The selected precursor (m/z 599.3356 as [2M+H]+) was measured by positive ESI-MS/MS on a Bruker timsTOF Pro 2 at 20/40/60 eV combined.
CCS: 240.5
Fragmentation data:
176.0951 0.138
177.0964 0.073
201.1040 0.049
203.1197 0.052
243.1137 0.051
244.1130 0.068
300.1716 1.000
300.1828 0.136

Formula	C17H21N3O2
Smiles	O=C1CCCc2cc(NC3CCN(C4CC4)C3=O)ccc2N1
